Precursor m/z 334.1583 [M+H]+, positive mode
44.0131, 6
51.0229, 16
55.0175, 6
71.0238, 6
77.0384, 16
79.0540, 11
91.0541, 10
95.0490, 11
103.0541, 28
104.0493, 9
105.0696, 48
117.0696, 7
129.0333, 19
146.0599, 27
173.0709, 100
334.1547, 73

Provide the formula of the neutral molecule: C17H23N3O2S
Identify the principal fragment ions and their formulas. 173.0709 C10H9N2O+; 77.0384 C6H5+; 51.0229 C4H3+
Which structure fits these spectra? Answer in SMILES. CCCCN1C(=O)C(CC(=O)NCC)SC1=Nc1ccccc1
MS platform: Orbitrap ID-X, MSn scans merged into one pseudo-MS2
Which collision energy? stepped or merged NCE 20/40/45/60
